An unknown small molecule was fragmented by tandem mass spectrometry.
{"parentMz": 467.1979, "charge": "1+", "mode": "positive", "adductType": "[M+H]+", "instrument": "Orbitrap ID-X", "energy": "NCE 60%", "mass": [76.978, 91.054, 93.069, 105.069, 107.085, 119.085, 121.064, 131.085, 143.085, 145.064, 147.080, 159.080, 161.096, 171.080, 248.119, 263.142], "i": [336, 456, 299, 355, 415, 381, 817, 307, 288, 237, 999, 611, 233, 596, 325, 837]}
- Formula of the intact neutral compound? C25H32ClFO5
- Name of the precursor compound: Clobetasol propionate
- Enter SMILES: CCC(=O)OC1(C(=O)CCl)C(C)CC2C3CCC4=CC(=O)C=CC4(C)C3(F)C(O)CC21C
